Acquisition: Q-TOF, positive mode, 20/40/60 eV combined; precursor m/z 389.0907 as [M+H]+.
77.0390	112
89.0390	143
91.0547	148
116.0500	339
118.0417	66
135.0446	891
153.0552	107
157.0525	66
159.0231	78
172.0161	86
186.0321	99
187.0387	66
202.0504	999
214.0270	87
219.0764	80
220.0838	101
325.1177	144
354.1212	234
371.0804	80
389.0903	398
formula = C19H17ClN2O5
smiles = COc1cc(Cl)c(NC(=O)c2cc(-c3ccccc3OC)on2)cc1OC
